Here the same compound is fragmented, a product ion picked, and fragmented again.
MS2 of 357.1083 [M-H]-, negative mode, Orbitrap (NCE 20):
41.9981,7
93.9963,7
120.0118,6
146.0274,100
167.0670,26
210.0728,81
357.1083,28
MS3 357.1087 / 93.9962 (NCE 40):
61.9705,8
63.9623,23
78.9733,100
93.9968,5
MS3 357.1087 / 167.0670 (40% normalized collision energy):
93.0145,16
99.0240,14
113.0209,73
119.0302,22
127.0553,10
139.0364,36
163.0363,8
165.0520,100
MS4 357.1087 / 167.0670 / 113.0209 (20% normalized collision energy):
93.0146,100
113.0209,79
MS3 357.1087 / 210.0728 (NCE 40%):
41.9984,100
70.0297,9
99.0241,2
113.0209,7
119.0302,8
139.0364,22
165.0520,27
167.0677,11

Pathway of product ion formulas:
C16H19F2N2O3S-, minus C15H15F2NO gives CH4NO2S-
C16H19F2N2O3S-, minus C6H10N2O3S gives C10H9F2-, minus C4H6 gives C6H3F2-
Formula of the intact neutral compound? C16H20F2N2O3S. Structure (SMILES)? CC1(c2ccc(F)c(F)c2)CC1C(=O)NC1CC(NS(C)(=O)=O)C1.
